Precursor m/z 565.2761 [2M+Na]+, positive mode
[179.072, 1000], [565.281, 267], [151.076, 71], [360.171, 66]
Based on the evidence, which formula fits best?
C14H17N5O
Instrument:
Bruker timsTOF Pro 2
Energy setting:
stepped 20/40/60 eV
CCS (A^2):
220.3
